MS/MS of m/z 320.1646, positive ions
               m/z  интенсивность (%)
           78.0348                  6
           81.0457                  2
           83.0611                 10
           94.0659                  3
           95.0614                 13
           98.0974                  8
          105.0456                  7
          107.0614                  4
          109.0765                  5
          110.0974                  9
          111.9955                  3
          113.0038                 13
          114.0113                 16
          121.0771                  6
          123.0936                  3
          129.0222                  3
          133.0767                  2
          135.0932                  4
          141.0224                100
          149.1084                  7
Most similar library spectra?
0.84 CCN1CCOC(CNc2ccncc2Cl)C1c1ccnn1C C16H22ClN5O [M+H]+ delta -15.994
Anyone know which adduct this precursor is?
[M+H]+
Which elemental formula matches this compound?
C16H22ClN5
What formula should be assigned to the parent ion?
C16H23ClN5+
Structural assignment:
CN1CCCC(CNc2ccncc2Cl)C1c1cncn1C
Instrument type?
Bruker timsTOF Pro 2
Energy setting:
60 eV
CCS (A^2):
172.2
